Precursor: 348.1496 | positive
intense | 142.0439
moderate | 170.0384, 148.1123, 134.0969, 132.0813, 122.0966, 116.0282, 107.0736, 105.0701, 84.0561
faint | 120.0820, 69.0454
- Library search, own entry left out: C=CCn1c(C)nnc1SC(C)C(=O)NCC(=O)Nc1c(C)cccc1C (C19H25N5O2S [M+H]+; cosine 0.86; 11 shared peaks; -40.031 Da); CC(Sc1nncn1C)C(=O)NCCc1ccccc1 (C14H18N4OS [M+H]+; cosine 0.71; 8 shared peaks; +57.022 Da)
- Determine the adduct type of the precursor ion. [M+H]+
- What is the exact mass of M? 347.1416
- What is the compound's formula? C16H21N5O2S
- Note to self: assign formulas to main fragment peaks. 142.0439 C5H8N3S+, 122.0966 C8H12N+, 116.0282 C3H6N3S+
- Assigned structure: Cc1cccc(C)c1NC(=O)CNC(=O)C(C)Sc1nncn1C
- Which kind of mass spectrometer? Bruker timsTOF Pro 2
- Which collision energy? 60 eV
- CCS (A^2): 181.0
